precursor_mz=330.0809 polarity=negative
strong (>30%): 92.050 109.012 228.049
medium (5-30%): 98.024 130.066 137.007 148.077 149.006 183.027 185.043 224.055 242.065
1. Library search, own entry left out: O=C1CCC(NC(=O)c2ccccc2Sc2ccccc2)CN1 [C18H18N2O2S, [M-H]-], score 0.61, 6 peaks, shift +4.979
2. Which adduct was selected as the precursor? [M-H]-
3. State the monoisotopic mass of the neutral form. 331.0878
4. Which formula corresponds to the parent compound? C17H17NO4S
5. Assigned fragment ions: 242.065 C14H12NOS-; 228.049 C13H10NOS-; 148.077 C9H10NO-; 109.012 C6H5S-; 92.050 C6H6N-
6. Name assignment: 2-hydroxy-2-methyl-3-{[2-(phenylsulfanyl)phenyl]formamido}propanoic acid
7. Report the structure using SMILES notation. CC(O)(CNC(=O)c1ccccc1Sc1ccccc1)C(=O)O
8. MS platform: Bruker timsTOF Pro 2
9. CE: 40 eV
10. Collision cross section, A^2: 178.0
